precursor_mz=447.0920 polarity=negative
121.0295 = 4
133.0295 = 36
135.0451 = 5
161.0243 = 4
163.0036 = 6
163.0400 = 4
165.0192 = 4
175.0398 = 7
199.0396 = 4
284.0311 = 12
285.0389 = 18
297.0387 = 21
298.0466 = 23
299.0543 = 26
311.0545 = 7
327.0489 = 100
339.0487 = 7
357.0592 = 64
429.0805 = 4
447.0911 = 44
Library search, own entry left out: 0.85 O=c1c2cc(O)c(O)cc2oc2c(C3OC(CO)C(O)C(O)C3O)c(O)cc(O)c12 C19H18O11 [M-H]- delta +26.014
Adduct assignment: [M-H]-
Formula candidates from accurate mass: C19H26Cl2N2O4S (+0.5 ppm), C14H16F3N8O4P (+1.9 ppm), C21H20O11 (-2.9 ppm), C13H22ClFN4O10 (-3.5 ppm), C25H21Cl2F3 (+4.5 ppm); 173 CHNOPSFCl formulas within 5 ppm
Formula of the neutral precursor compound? C21H20O11
Precursor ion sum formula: C21H19O11-
Natural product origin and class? Shikimates and Phenylpropanoids / Flavonoids / Flavones
Detected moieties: phenol, alcohol, benzene ring
What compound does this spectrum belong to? Orientin
Structure, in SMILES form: O=c1cc(-c2ccc(O)c(O)c2)oc2c(C3OC(CO)C(O)C(O)C3O)c(O)cc(O)c12
MS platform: Orbitrap ID-X, MSn scans merged into one pseudo-MS2
Collision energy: stepped or merged NCE 20/30/40/60
